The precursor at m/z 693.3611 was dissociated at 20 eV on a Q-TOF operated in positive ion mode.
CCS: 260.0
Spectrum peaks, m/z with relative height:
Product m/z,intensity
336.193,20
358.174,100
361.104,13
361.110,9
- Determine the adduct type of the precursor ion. [2M+Na]+
- Which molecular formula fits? C17H25N3O4
- Main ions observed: 358.174 C17H25N3NaO4+
- How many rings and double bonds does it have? 7
